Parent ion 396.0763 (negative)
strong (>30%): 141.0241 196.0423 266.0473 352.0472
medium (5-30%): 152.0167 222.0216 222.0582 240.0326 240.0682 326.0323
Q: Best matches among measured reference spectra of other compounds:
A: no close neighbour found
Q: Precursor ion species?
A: [M-H]-
Q: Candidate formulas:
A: C21H11F4N3O (-0.6 ppm), C17H19NO8S (+1.1 ppm), C19H16N3O5P (+2.1 ppm); 92 CHNOPSFCl formulas within 5 ppm
Q: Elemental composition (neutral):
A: C17H19NO8S
Q: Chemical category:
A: Amino acids, peptides, and analogues
Q: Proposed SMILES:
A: Cc1oc(=O)oc1COC(=O)C1=C(C2CCCO2)SC2C(C(C)O)C(=O)N12
Q: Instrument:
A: Orbitrap ID-X
Q: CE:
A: 20% (normalized)
